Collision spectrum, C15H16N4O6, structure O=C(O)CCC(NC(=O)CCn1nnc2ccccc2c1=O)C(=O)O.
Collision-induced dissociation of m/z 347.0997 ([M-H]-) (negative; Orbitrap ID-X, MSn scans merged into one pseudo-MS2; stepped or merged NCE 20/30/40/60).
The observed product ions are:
41.9982 24
50.0033 17
71.0135 35
90.0345 74
110.0244 19
112.0764 17
118.0293 70
128.0347 15
146.0351 88
156.0658 30
182.0447 36
200.0550 100
